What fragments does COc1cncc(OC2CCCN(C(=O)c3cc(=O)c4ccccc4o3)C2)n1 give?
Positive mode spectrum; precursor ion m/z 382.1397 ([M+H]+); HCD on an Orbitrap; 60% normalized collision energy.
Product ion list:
strong (>30%): 82.065 [C5H8N+] 89.038 121.028 131.049 [C9H7O+] 159.044 228.102 [C14H14NO2+]
medium (5-30%): 55.054 [C4H7+] 91.054 117.034 [C8H5O+] 127.050 [C5H7N2O2+] 129.045 [C8H5N2+] 136.076 145.028 [C9H5O2+] 147.044 [C9H7O2+] 173.023 [C10H5O3+] 174.055 [C10H8NO2+] 200.071 [C12H10NO2+] 200.107 [C13H14NO+] 202.050 [C11H8NO3+] 256.097 [C15H14NO3+]
